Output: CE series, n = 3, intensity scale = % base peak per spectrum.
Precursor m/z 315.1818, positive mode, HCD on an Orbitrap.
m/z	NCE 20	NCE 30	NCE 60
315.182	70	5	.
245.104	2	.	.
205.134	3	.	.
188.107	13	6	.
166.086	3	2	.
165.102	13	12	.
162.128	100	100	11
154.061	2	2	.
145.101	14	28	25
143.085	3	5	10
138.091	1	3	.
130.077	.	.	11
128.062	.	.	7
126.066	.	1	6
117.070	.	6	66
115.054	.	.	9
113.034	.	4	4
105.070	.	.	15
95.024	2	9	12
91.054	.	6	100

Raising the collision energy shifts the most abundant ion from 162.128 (C11H16N+) to 91.054 (C7H7+).
Q: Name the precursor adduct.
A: [M+H]+
Q: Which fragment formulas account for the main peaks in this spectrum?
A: 188.107 C12H14NO+; 162.128 C11H16N+; 145.101 C11H13+; 143.085 C11H11+; 130.077 C10H10+; 117.070 C9H9+; 105.070 C8H9+; 95.024 C4H3N2O+
Q: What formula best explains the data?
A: C17H22N4O2
Q: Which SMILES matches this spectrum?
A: COc1nn(C)cc1NC(=O)N1CCC(Cc2ccccc2)C1
